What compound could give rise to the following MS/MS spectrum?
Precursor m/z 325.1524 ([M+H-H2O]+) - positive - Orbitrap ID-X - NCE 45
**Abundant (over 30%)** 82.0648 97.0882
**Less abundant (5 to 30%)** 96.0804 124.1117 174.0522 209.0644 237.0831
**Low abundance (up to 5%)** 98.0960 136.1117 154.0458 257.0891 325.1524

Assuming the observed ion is [M+H-H2O]+, M is 325.1524 + 17.0033 = 342.1557 Da.
Accurate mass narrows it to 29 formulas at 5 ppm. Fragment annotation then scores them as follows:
C12H27N2O7P +0.3 ppm, 91%
C17H21F3N2O2 +0.5 ppm, 100%
C12H27FN4O2S2 -0.8 ppm, 99%
C12H19FN8O3 -2.1 ppm, 89%
C13H31N2O2PS2 -2.2 ppm, 91%
m/z 154.0458 -> C8H6F2N+ (from C17H21F3N2O2); no match within C12H27FN4O2S2.
Note: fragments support C17H21F3N2O2 best. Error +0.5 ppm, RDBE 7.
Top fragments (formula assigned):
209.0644 C11H9F2NO+, loss of C6H11FN
124.1117 C8H14N+, loss of C9H6F3NO
97.0882 C6H11N+, loss of C11H9F3NO
96.0804 C6H10N+, loss of C11H10F3NO
82.0648 C5H8N+, loss of C12H12F3NO
Confirmed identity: 3-(3-hydroxy-3-methylpiperidin-1-yl)-1-[2-(trifluoromethyl)phenyl]pyrrolidin-2-one, C17H21F3N2O2, CC1(O)CCCN(C2CCN(c3ccccc3C(F)(F)F)C2=O)C1
